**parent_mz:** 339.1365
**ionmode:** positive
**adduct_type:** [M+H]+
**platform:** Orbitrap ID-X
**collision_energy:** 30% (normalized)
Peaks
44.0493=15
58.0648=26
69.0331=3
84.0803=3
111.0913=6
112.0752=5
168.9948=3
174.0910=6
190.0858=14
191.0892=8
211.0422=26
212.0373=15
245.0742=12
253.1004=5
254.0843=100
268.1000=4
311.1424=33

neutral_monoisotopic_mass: 338.1300. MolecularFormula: C16H22N2O4S. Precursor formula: C16H23N2O4S+. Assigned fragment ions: 311.1424 C15H23N2O3S+; 254.0843 C12H16NO3S+; 212.0373 C9H10NO3S+; 211.0422 C10H11O3S+; 190.0858 C11H12NO2+; 174.0910 C11H12NO+; 58.0648 C3H8N+; 44.0493 C2H6N+. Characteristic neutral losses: CO (carbon monoxide) to 311.1424. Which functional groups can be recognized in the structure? amide; lactam; sulfone; benzene ring; piperazine. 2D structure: CC(C)S(=O)(=O)c1cccc(C(=O)N2CCNC(=O)C2(C)C)c1.
